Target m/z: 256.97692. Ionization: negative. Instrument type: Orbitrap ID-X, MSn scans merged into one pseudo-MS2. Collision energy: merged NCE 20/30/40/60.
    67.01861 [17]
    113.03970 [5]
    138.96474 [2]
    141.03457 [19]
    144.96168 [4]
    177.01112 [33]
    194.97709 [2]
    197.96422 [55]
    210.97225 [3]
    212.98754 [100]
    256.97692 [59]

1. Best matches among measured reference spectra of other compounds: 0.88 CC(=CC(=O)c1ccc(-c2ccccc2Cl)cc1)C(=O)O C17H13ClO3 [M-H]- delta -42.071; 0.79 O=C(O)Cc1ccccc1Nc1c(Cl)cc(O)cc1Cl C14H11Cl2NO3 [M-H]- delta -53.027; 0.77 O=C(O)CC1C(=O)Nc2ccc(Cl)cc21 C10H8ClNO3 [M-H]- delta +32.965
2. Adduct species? [M-H]-
3. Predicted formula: C11H8Cl2O3
4. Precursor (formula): C11H7Cl2O3-
5. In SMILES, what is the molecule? O=C(O)C1CC1C(=O)c1ccc(Cl)c(Cl)c1
